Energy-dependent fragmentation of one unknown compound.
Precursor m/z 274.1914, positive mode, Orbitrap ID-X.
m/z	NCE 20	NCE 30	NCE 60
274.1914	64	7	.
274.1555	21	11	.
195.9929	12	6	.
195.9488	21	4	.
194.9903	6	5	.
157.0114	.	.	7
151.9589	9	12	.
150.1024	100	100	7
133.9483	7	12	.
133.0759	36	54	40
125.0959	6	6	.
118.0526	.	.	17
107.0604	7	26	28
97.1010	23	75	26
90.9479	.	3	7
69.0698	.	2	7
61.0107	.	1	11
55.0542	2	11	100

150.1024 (C8H12N3+) rules the low-energy spectrum, and 55.0542 (C4H7+) rules the high-energy one.
adduct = [M+H]+
fragments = 150.1024 C8H12N3+, 133.0759 C8H9N2+, 118.0526 C7H6N2+, 107.0604 C6H7N2+, 97.1010 C7H13+, 55.0542 C4H7+
formula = C16H23N3O
smiles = CC1(C)CCC(C(=O)NC2(c3ncccn3)CCC2)C1
